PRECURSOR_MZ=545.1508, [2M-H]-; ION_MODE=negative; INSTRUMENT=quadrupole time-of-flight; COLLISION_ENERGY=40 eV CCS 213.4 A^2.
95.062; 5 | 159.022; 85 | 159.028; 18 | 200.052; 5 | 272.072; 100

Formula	C10H15N3O4S
Groups	carboxylic acid, sulfonamide, pyrrolidine, pyrazole
Smiles	CCn1cc(S(=O)(=O)N2CCCC2C(=O)O)cn1
